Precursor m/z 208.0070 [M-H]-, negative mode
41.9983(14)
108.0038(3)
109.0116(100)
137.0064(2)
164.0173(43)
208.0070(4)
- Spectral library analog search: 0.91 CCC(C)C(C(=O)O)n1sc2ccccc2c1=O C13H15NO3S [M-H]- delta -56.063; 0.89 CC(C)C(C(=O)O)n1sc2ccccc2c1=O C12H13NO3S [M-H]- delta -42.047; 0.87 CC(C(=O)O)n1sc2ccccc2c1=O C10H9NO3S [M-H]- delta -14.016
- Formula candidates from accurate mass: C7H9F2NS2 (-0.8 ppm), C9H7NO3S (-1.9 ppm), C7HF2N5O (-3.1 ppm), C6H5F2NO5 (+3.3 ppm)
- Identify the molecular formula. C9H7NO3S
- Interpreted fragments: 164.0173 C8H6NOS-, 41.9983 CNO-
- Enter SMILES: O=C(O)Cn1sc2ccccc2c1=O
- Instrument: Orbitrap ID-X, MSn scans merged into one pseudo-MS2
- CE: stepped or merged NCE 15/20/40/60
